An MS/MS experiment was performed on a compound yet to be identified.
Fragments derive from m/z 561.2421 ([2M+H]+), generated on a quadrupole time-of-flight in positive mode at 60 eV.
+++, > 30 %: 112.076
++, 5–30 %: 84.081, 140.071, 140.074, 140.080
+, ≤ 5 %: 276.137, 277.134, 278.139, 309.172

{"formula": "C12H16N4O4", "smiles": "O=C(O)Cn1cc(NC(=O)CN2CCCCC2=O)cn1"}
